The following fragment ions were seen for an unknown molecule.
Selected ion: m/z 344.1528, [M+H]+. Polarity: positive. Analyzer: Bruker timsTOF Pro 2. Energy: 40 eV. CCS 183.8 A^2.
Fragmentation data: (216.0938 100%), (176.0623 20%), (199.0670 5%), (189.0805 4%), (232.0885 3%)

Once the [M+H]+ adduct is accounted for, M = 344.1528 - 1.0073 = 343.1455 Da.
Taking C17H18FN5O2 from the 48 candidates at 10 ppm (+3.1 ppm error, RDBE 11).
Candidate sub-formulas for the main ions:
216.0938 C12H11FN3+, loss of C5H8N2O2
199.0670 C12H8FN2+, loss of C5H11N3O2
176.0623 C9H7FN3+, loss of C8H12N2O2
Matched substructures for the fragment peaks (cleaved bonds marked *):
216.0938 *C1CN(c2ncnc3cccc(F)c23)CC1*
Solution: (3R,4R)-4-[(1-ethyl-1H-pyrazol-4-yl)oxy]-1-(5-fluoroquinazolin-4-yl)pyrrolidin-3-ol (C17H18FN5O2), SMILES CCn1cc(OC2CN(c3ncnc4cccc(F)c34)CC2O)cn1.
